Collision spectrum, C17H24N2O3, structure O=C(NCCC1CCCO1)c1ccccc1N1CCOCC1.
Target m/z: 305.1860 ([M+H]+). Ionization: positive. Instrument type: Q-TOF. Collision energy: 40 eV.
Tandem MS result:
91.055 | 8.1; 105.034 | 24.6; 115.055 | 7.1; 117.065 | 19.8; 118.066 | 12.4; 132.082 | 34.7; 143.074 | 7.8; 144.082 | 100.0; 146.061 | 30.9; 160.077 | 64.2; 172.077 | 15.9; 190.087 | 51.3
